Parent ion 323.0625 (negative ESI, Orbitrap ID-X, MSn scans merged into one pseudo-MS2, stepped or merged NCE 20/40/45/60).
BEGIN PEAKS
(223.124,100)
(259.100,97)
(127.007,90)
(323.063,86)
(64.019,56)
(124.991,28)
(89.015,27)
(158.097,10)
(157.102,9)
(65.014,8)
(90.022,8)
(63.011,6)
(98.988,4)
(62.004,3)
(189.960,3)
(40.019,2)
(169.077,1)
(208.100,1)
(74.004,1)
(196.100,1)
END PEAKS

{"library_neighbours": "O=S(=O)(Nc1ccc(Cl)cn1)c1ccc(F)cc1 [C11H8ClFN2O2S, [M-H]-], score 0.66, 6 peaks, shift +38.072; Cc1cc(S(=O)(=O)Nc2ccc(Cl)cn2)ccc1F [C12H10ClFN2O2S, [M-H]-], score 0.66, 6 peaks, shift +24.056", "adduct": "[M-H]-", "neutral_mass": "324.0699", "candidate_formulas": "C15H17ClN2O2S (-0.5 ppm), C12H21Cl2F3S (+1.4 ppm), C10H12ClF3N6O (-4.8 ppm); 47 CHNOPSFCl formulas within 5 ppm", "formula": "C15H17ClN2O2S", "fragments": "127.007 C5H4ClN2-; 124.991 C5H2ClN2-; 90.022 C5H2N2-; 89.015 C5HN2-", "smiles": "Cc1cc(C)c(C)c(S(=O)(=O)Nc2ccc(Cl)cn2)c1C", "name": "N-(5-chloro-2-pyridinyl)-2,3,5,6-tetramethylbenzenesulfonamide"}
